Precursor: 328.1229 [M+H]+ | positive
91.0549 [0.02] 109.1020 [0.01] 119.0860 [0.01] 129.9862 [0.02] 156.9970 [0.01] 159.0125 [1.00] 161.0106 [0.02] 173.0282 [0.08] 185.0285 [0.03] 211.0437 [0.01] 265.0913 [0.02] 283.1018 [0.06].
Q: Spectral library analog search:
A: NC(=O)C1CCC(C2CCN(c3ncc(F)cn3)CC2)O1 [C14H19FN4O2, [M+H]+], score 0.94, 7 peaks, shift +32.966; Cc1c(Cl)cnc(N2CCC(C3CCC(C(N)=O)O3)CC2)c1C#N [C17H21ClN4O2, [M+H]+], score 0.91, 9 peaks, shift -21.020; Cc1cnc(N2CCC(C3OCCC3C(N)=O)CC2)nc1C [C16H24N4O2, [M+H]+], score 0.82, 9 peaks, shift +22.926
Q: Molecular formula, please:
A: C15H19ClFN3O2
Q: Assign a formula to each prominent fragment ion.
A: 283.1018 C14H17ClFN2O+; 185.0285 C8H7ClFN2+; 173.0282 C7H7ClFN2+; 159.0125 C6H5ClFN2+
Q: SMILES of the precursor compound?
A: NC(=O)C1CCC(C2CCN(c3ncc(Cl)cc3F)CC2)O1
Q: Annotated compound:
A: (2R,5S)-5-[1-(5-chloro-3-fluoropyridin-2-yl)piperidin-4-yl]oxolane-2-carboxamide
Q: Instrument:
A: Bruker timsTOF Pro 2
Q: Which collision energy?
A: 40 eV
Q: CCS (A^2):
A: 166.8
